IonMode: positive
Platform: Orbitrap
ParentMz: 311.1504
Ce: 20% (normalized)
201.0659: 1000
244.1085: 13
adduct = [M+H]+
formula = C17H18N4O2
fragments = 201.0659 C11H9N2O2+
groups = amide; methoxy; benzene ring; pyrazole
smiles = COc1ccc(-c2[nH]ncc2C(=O)NCCn2cccc2)cc1
